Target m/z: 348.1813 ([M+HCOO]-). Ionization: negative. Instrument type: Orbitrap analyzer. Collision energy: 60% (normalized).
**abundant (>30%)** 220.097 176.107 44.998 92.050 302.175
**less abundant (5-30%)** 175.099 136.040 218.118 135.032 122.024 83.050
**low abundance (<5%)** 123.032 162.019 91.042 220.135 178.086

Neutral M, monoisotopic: 303.1834
Peak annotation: 220.097 C12H14NO3-, 176.107 C11H14NO-, 44.998 CHO2-
Peak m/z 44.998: CHO2-
Precursor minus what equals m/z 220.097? C7H12O2
Identify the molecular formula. C18H25NO3
Q: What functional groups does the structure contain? ester, amide, benzene ring
Assigned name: cyclohexyl 4-(pentanoylamino)benzoate
Suggested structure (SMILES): CCCCC(=O)Nc1ccc(C(=O)OC2CCCCC2)cc1
